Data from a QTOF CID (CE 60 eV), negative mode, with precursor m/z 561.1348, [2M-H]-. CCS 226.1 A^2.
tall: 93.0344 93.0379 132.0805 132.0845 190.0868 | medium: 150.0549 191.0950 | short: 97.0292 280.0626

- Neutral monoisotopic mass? 281.0722
- Based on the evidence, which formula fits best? C13H15NO4S
- Moieties: carboxylic acid; amide; thioether; benzene ring
- Assigned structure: O=C(COc1ccccc1)NC1(C(=O)O)CCSC1
